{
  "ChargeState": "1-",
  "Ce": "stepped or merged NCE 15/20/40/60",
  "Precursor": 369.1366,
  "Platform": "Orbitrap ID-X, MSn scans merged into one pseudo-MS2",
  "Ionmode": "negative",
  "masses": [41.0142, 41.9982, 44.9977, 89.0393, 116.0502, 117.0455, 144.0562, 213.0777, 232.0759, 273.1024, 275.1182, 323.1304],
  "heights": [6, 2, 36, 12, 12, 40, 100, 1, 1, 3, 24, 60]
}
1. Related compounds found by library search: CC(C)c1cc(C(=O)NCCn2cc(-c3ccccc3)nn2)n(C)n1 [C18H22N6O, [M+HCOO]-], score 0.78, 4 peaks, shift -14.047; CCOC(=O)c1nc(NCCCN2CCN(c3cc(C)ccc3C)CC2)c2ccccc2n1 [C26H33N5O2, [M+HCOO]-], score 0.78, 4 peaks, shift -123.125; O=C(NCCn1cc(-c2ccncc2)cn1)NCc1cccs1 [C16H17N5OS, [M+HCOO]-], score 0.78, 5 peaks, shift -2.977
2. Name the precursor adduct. [M+HCOO]-
3. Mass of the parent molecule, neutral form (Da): 324.1386
4. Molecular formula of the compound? C18H17FN4O
5. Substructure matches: amide, benzene ring, aryl fluoride
6. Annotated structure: Cc1cccc(C(=O)NCCn2cc(-c3ccccc3)nn2)c1F
